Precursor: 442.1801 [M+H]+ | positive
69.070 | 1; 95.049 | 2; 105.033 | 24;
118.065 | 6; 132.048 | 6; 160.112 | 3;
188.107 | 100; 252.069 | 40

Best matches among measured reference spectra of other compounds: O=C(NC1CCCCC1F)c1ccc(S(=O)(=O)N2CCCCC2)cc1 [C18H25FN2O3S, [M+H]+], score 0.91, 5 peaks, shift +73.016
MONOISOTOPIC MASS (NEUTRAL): 441.1722
Which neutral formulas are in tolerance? C16H33ClN5O3PS (-0.5 ppm), C15H29ClFN7O3S (+0.7 ppm), C18H30F3N3O2S2 (-0.7 ppm), C23H27N3O4S (+1.4 ppm), C14H31Cl2F2N5O4 (+1.6 ppm); 92 CHNOPSFCl formulas within 5 ppm
Chemical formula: C23H27N3O4S
Main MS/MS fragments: 252.069 C12H14NO3S+, 118.065 C8H8N+, 105.033 C7H5O+
Detected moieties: amide, sulfonamide, benzene ring, piperidine
Structure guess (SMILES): CCNC(=O)C1Cc2ccccc2N1C(=O)c1ccc(S(=O)(=O)N2CCCCC2)cc1
Instrument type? Orbitrap ID-X
Collision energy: 60% (normalized)
